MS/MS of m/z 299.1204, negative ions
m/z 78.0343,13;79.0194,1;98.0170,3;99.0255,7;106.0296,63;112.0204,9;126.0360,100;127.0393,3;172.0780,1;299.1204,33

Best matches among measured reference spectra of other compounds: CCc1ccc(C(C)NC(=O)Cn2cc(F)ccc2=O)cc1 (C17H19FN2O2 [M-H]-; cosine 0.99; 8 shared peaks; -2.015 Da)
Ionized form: [M-H]-
Candidate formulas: C9H19ClF2N6O (-0.1 ppm), C17H17FN2O2 (+0.9 ppm), C17H20N2OS (-6.5 ppm), C7H21ClN8OS (+9.7 ppm); 37 CHNOPSFCl formulas within 10 ppm
Q: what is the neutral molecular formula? C17H17FN2O2
Precursor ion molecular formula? C17H16FN2O2-
Neutral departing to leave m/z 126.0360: C11H11NO
Tentative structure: N(C(=O)Cn1cc(F)ccc1=O)C(c1ccccc1)C1CC1
Which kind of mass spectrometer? Bruker timsTOF Pro 2
Collision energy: 20/40/60 eV combined
CCS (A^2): 172.2
